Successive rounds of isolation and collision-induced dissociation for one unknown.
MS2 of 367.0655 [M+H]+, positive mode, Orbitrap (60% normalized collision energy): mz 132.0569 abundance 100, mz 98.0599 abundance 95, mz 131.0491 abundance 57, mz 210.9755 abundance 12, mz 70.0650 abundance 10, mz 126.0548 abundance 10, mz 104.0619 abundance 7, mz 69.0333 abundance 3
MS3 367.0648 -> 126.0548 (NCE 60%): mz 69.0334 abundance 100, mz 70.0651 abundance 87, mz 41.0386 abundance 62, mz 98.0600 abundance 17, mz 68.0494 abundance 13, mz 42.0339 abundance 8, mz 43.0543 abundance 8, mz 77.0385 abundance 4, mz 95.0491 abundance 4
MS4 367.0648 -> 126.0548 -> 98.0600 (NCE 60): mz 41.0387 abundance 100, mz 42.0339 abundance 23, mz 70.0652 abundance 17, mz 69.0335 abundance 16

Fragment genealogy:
C16H20BrN2O3+ -(C10H12BrNO)-> C6H8NO2+ -(CO)-> C5H8NO+
Formula: C16H19BrN2O3
Annotated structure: CN(C(=O)CN1CCCC1=O)C1CCOc2ccc(Br)cc21
